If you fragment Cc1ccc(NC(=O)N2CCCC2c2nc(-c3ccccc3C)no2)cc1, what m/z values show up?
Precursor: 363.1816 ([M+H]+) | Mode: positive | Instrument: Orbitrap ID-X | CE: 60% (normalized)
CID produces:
| m/z | rel. int. | ion |
|---|---|---|
| 159.0549 | 65 | C9H7N2O+ |
| 134.0596 | 84 | C8H8NO+ |
| 116.0491 | 155 | C8H6N+ |
| 70.0647 | 999 | C4H8N+ |
